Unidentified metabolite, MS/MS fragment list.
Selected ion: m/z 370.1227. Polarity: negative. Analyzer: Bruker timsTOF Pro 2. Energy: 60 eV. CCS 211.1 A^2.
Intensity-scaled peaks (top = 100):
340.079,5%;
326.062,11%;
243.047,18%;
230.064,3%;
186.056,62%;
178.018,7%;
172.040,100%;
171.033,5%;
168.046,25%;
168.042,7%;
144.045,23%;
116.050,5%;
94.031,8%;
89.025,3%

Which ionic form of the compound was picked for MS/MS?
[M-H]-
Molecular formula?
C19H21N3O3S
Structural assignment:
CCOc1cc2c(c3[nH]c(C(=O)NCc4nc(C)cs4)cc13)OC(C)C2
